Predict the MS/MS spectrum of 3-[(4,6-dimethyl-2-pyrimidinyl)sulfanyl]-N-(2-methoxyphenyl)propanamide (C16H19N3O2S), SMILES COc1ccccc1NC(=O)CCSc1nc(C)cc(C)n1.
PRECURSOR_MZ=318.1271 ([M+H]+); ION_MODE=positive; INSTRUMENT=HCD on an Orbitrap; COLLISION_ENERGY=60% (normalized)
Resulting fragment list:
strong (>30%): 141.0486
medium (5-30%): 55.0179 82.0653 124.0761 125.0714
weak (<5%): 109.0526 124.0220 160.0763
